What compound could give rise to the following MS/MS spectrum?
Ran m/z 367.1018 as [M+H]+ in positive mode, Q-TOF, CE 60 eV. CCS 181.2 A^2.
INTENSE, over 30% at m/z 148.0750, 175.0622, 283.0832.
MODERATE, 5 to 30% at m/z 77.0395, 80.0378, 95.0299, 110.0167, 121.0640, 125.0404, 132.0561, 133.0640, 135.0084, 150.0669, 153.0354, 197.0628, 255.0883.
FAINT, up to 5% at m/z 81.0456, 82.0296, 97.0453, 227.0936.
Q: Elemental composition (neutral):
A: C16H13F3N4O3
Q: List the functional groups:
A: amide; methoxy; benzene ring; pyridine; trifluoromethyl
Q: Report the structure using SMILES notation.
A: COc1ccc(OC(F)(F)F)c(C(=O)Nc2ccc3nc(C)nn3c2)c1
